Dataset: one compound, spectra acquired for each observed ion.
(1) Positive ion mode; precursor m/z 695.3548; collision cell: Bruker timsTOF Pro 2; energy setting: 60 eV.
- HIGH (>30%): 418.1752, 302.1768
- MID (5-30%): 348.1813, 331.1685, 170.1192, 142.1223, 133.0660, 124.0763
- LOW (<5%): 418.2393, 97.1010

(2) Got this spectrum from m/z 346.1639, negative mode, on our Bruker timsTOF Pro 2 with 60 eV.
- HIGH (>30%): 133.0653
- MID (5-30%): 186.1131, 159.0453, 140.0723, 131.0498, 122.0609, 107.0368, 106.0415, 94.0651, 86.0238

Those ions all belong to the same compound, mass 347.1738 from 695.3548 as [2M+H]+, 347.1712 from 346.1639 as [M-H]-.
1. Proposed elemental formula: C19H25NO5
2. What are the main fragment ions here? from the [2M+H]+ precursor, 302.1768 C18H24NO3+, 170.1192 C9H16NO2+, 142.1223 C8H16NO+, 133.0660 C9H9O+, 124.0763 C7H10NO+
3. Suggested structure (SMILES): CCOC1CC(NC(=O)C2CCOc3ccccc32)(C(=O)O)C1(C)C
